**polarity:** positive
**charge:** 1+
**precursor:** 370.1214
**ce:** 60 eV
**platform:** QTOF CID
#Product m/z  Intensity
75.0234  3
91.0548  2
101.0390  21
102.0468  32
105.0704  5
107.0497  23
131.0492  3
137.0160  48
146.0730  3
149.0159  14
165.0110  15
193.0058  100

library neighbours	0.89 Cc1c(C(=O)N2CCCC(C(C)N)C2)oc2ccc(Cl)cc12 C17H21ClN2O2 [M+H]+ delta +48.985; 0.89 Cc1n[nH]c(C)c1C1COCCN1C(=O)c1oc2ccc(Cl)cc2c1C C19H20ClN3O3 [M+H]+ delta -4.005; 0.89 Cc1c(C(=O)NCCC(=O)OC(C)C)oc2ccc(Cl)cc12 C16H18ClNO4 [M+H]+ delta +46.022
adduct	[M+H]+
neutral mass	369.1132
candidate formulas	C21H20ClNO3 (+2.6 ppm), C19H22ClF2NS (+3.2 ppm), C9H22F3N5O3S2 (+6.8 ppm); 108 CHNOPSFCl formulas within 10 ppm
formula	C21H20ClNO3
precursor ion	C21H21ClNO3+
fragments	193.0058 C10H6ClO2+; 137.0160 C8H6Cl+; 102.0468 C8H6+
diagnostic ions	91.0548 = benzyl/tropylium
smiles	Cc1c(C(=O)N2CCC(c3ccc(O)cc3)CC2)oc2ccc(Cl)cc12
